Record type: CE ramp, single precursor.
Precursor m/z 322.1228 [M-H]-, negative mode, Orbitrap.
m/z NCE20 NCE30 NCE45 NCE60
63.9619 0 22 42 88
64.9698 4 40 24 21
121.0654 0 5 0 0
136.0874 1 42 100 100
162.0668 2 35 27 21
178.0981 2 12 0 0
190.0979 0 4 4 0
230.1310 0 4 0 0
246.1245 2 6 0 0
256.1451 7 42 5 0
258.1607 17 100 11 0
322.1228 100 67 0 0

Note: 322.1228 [C15H20N3O3S-] is the top peak at low CE, replaced by 136.0874 [C7H10N3-] once the energy is high.
Deduce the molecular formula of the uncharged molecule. C15H21N3O3S. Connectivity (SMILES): C1CC2(CCS1(=O)=O)CC2C(=O)Nc1n[nH]c(C2CC2)c1C.
